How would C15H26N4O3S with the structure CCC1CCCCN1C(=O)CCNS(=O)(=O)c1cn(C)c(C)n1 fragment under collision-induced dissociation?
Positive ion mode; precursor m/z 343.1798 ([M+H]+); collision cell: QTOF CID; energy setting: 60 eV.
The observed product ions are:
S [over 30%]: 95.0611 [C5H7N2+] 159.0232
M [5 to 30%]: 97.0766 [C5H9N2+] 114.1286 [C7H16N+] 115.0329 [C4H7N2S+] 161.0200 168.1385 [C10H18NO+] 176.0494
W [up to 5%]: 74.0061 97.1016 [C7H13+] 111.0558 [C5H7N2O+] 140.1078 [C8H14NO+]
